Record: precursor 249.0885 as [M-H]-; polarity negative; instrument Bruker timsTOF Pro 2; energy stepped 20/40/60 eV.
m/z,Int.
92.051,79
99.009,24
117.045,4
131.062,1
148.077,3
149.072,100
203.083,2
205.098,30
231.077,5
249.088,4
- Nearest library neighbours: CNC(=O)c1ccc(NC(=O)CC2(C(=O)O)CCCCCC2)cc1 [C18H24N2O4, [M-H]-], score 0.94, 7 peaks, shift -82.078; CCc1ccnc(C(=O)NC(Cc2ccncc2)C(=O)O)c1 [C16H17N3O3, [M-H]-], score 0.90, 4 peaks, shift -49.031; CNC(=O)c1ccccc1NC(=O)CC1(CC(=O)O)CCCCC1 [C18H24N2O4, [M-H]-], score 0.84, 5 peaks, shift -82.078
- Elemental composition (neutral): C12H14N2O4
- Candidate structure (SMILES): CNC(=O)c1ccc(NC(=O)CCC(=O)O)cc1
